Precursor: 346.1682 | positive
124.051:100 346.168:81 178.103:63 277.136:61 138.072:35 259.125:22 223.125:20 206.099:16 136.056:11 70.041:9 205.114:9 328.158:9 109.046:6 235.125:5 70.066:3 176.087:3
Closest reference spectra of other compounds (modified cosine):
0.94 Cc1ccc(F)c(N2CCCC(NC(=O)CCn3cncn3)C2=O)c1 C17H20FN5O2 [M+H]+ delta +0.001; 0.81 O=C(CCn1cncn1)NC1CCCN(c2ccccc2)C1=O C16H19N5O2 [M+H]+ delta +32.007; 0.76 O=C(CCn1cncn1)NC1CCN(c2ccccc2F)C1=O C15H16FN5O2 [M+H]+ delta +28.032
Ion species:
[M+H]+
Candidate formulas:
C18H24N3O2P (+0.9 ppm), C17H20FN5O2 (+2.4 ppm), C16H24FNO6 (+6.3 ppm), C12H27NO10 (-7.5 ppm); 49 CHNOPSFCl formulas within 10 ppm
Which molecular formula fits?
C17H20FN5O2
Best-matching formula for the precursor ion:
C17H21FN5O2+
Label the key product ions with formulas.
277.136 C15H18FN2O2+; 259.125 C15H16FN2O+; 223.125 C12H16FN2O+; 206.099 C12H13FNO+; 178.103 C11H13FN+; 138.072 C8H9FN+; 136.056 C8H7FN+; 70.041 C2H4N3+
DBE:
10
Identify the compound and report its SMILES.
Cc1cc(F)ccc1N1CCCC(NC(=O)CCn2cncn2)C1=O
MS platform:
Bruker timsTOF Pro 2
Which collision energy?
20/40/60 eV combined
Collision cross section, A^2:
174.5
